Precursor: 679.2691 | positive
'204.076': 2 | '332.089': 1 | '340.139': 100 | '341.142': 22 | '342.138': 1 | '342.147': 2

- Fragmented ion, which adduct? [2M+H]+
- What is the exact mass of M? 339.1307
- What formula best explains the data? C15H16F3N5O
- Instrument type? Bruker timsTOF Pro 2
- Which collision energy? 40 eV
- CCS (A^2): 248.2
